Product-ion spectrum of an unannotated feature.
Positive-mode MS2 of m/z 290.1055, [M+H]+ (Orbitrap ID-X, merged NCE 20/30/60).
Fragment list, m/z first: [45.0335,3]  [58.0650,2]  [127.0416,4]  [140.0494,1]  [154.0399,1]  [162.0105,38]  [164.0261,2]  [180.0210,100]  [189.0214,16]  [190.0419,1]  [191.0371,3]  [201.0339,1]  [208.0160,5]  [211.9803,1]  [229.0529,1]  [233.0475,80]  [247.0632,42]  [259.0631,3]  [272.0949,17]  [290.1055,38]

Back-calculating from [M+H]+, 290.1055 - 1.0073 yields a neutral mass of 289.0982 Da.
Taking C15H16ClN3O from the 15 candidates at 5 ppm (+0.1 ppm error, RDBE 9).
Given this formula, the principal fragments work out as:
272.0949 C15H15ClN3+, loss of water (H2O)
247.0632 C13H12ClN2O+, loss of C2H5N
233.0475 C12H10ClN2O+, loss of C3H7N
189.0214 C10H6ClN2+, loss of C5H11NO
162.0105 C9H5ClN+, loss of C6H12N2O
Annotation: CN1CCN(C(=O)c2cc(Cl)c3ccccc3n2)CC1, C15H16ClN3O
